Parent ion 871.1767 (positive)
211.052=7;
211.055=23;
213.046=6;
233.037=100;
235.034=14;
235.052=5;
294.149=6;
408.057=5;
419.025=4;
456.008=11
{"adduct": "[2M+Na]+", "neutral_mass": "424.0929", "formula": "C17H15F3N6O2S", "rdbe": "12", "groups": "aniline nitrogen, sulfonamide, benzene ring, trifluoromethyl", "smiles": "NS(=O)(=O)c1ccc2c(c1)CCN2Cc1nnnn1-c1ccc(C(F)(F)F)cc1", "name": "1-({1-[4-(trifluoromethyl)phenyl]-1H-1,2,3,4-tetrazol-5-yl}methyl)-2,3-dihydro-1H-indole-5-sulfonamide", "instrument": "Bruker timsTOF Pro 2", "collision_energy": "60 eV", "ccs": "280.6"}
